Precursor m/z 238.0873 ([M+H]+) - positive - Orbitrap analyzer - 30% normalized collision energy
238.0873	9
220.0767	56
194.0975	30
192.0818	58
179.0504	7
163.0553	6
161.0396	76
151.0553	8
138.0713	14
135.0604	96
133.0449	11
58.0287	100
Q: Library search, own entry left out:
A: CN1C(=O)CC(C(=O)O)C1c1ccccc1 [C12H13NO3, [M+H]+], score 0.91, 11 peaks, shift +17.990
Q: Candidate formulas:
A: C9H17Cl2N3 (+0.3 ppm), C12H12FNO3 (-0.4 ppm), C10H14F3NS (+0.5 ppm), C6H13FN5O2P (+3.9 ppm); 7 CHNOPSFCl formulas within 5 ppm
Q: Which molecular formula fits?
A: C12H12FNO3
Q: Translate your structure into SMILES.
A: CN1C(=O)CC(C(=O)O)C1c1ccc(F)cc1
